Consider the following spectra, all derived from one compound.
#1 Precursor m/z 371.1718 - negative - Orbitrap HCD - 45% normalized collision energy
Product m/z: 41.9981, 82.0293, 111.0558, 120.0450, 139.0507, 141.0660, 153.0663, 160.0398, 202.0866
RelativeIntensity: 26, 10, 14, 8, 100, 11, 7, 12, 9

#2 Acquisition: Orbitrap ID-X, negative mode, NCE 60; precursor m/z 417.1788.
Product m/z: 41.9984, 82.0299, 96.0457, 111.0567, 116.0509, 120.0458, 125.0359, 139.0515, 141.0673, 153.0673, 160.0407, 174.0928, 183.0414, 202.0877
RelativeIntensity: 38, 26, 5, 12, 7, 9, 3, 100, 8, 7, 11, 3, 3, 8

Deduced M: 372.1791 from 371.1718 as [M-H]-; 372.1806 from 417.1788 as [M+HCOO]-.
{"formula": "C19H24N4O4", "fragments": "from the [M-H]- precursor, 160.0398 C9H6NO2-; 141.0660 C6H9N2O2-; 139.0507 C6H7N2O2-; 111.0558 C5H7N2O-; 41.9981 CNO-", "smiles": "CC(C)C(NC(=O)c1ccccc1)C(=O)NCc1cc(=O)n(C)c(=O)n1C"}
